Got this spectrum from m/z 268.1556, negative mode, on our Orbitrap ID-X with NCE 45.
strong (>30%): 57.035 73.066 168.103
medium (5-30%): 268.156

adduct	[M-H]-
candidate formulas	C14H23NO4 (+0.6 ppm), C7H23N7O2S (-1.9 ppm), C11H24FNO5 (-3.6 ppm), C9H24ClN5O2 (+3.8 ppm); 7 CHNOPSFCl formulas within 5 ppm
formula	C14H23NO4
fragments	168.103 C9H14NO2-, 73.066 C4H9O-, 57.035 C3H5O-
smiles	CC(C)(C)OC(=O)N1CC(C(=O)O)C2(CCCC2)C1
